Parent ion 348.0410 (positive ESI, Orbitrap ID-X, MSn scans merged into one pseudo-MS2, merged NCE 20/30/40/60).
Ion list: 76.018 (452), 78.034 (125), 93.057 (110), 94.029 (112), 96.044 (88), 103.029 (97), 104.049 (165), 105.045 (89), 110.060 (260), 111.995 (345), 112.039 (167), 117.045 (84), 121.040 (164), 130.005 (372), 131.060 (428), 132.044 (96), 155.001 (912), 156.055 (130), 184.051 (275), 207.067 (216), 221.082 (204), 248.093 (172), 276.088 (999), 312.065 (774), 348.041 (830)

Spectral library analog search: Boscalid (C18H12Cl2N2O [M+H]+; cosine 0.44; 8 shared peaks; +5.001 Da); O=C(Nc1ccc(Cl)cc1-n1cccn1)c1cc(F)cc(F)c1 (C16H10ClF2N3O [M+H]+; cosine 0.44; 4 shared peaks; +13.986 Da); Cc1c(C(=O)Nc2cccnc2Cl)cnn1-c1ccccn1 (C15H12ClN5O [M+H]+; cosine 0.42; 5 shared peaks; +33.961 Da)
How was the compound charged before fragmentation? [M+H]+
Determine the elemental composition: C15H11Cl2N5O
What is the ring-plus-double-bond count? 12
SMILES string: O=c1c(Cl)c(NCc2ccccn2)cnn1-c1cccc(Cl)n1
